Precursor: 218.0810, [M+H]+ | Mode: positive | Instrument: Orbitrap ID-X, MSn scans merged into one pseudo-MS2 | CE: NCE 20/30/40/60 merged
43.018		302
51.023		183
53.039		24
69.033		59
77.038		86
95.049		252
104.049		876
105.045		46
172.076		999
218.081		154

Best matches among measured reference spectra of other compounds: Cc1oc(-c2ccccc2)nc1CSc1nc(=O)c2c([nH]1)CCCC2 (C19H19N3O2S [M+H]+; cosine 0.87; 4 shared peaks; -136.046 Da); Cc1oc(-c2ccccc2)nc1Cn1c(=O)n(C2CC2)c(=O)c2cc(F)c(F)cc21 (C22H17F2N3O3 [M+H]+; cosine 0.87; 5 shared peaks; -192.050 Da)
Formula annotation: C12H11NO3
Annotate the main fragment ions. 172.076 C11H10NO+; 77.038 C6H5+; 43.018 C2H3O+
Compound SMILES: Cc1oc(-c2ccccc2)nc1CC(=O)O
